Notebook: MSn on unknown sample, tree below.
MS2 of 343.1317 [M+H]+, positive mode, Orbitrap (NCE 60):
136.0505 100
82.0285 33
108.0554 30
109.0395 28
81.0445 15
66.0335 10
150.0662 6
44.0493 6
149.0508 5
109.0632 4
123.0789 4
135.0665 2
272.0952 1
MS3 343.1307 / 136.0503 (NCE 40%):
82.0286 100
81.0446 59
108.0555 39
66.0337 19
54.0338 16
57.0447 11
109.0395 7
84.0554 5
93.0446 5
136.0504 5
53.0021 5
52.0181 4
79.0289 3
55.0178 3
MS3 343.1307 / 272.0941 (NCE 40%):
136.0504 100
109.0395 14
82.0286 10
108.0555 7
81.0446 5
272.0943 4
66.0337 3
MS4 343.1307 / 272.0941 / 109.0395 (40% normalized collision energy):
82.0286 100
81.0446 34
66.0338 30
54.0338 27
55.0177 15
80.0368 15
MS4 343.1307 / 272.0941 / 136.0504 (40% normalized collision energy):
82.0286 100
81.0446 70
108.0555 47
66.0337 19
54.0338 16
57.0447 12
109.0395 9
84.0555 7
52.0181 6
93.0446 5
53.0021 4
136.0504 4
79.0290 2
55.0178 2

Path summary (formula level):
C16H16FN6O2+, minus C3H5NO gives C13H11FN5O+
Q: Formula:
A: C16H15FN6O2
Q: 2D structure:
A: CNC(=O)CN(C)c1ncncc1-c1nc(-c2ccccc2F)no1
